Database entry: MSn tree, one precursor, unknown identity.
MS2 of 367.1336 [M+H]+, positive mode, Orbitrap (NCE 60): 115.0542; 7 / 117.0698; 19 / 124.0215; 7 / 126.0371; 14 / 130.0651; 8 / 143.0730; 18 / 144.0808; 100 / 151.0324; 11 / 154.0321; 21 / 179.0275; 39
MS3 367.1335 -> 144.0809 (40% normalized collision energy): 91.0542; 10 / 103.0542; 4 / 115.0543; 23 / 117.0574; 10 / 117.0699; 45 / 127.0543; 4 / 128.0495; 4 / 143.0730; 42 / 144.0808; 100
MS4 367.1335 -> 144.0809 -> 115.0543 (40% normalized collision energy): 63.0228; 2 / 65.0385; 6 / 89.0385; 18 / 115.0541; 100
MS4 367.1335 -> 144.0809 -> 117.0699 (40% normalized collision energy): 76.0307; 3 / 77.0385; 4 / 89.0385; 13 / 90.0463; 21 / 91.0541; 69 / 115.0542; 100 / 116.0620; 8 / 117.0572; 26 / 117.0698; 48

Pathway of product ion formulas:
C18H19N6OS+ -(C8H9N5OS)-> C10H10N+ -(CH3N)-> C9H7+
C18H19N6OS+ -(C8H9N5OS)-> C10H10N+ -(CHN)-> C9H9+
Formula: C18H18N6OS
Class: Indoles and derivatives / Indoles
Smiles: Cc1sc(-n2cnnn2)c(C(=O)NCCc2c[nH]c3ccccc23)c1C
